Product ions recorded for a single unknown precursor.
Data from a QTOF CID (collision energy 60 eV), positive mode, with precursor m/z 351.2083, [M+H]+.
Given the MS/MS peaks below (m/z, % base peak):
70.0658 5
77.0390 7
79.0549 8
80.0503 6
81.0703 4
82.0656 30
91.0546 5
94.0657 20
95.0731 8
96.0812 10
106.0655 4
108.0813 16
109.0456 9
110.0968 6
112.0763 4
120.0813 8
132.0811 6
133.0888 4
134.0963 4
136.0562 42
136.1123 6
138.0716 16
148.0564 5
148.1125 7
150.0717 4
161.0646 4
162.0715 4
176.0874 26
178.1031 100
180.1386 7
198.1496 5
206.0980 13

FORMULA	C19H27FN2O3
SMILES	Cc1ccc(F)c(N2CCCC(N3CCC(O)(COC)CC3)C2=O)c1
